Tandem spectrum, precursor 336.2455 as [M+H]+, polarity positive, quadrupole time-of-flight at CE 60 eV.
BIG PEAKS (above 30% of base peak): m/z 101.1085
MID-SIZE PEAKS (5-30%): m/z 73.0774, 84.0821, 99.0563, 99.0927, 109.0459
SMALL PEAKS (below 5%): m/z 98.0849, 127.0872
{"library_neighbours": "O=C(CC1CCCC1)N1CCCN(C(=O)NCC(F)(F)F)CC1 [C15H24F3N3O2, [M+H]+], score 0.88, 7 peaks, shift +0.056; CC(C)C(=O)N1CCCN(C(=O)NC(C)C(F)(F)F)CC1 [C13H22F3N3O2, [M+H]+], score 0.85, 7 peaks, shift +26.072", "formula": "C19H30FN3O", "diagnostic_ions": "109.0459 = fluorobenzyl", "smiles": "c1cc(F)ccc1CC(C)NC(=O)N1CCCN(C(C)(C)C)CC1", "name": "4-tert-butyl-N-[1-(4-fluorophenyl)propan-2-yl]-1,4-diazepane-1-carboxamide"}
